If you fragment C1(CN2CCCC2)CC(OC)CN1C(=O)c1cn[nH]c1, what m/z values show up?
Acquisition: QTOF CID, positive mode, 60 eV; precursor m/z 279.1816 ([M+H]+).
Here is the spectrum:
Mz 67.0427 Int 3; Mz 80.0504 Int 5; Mz 81.0457 Int 11; Mz 82.0661 Int 27; Mz 95.0247 Int 100; Mz 108.0562 Int 10; Mz 114.0921 Int 5; Mz 208.1088 Int 3
CCS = 166.1
